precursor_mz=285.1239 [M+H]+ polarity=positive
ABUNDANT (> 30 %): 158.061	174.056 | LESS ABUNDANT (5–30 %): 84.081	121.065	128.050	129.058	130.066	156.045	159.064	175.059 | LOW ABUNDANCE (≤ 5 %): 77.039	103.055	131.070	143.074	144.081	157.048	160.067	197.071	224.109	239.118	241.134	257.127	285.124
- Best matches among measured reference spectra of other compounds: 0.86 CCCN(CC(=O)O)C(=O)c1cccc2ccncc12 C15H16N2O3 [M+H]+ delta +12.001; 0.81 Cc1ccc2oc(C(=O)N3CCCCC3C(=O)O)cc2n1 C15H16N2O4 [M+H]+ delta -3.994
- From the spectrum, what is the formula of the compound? C16H16N2O3
- Diagnostic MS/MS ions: 84.081 = tetrahydropyridinium (piperidine type)
- Functional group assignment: carboxylic acid; amide; benzene ring; pyridine; piperidine
- SMILES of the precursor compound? c1ccc2ccncc2c1C(=O)N1CCCCC1C(=O)O
- Which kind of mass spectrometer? Bruker timsTOF Pro 2
- Collision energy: 40 eV
- CCS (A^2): 164.7
